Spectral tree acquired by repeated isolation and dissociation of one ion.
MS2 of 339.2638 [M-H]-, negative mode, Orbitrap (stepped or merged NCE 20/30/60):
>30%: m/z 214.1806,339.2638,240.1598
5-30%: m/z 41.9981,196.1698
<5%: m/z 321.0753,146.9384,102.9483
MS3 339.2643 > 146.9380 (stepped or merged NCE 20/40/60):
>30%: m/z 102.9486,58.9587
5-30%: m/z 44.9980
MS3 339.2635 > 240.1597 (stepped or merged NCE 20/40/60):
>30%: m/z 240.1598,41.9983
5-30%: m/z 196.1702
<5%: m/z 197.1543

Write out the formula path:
C19H35N2O3- -(C6H13N)-> C13H22NO3-
formula	C19H36N2O3
smiles	C(CCCCCCCCC(=O)O)CCNC(=O)NC1CCCCC1
name	CUDA
